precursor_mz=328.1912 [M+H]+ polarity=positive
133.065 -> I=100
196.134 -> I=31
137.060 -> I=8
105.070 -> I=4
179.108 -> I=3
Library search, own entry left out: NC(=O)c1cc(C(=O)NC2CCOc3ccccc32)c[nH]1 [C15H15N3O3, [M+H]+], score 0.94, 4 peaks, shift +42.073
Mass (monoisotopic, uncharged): 327.1834
Formula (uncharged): C20H25NO3
Assigned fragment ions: 196.134 C11H18NO2+; 179.108 C11H15O2+; 137.060 C8H9O2+; 133.065 C9H9O+; 105.070 C8H9+
What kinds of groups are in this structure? phenol; methoxy; secondary amine; benzene ring
Propose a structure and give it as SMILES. COc1ccc(CCC(C)NC2CCOc3ccccc32)cc1O
Structure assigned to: 5-{3-[(3,4-dihydro-2H-1-benzopyran-4-yl)amino]butyl}-2-methoxyphenol
Instrument: Bruker timsTOF Pro 2
CE: 20 eV
Collision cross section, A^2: 170.5
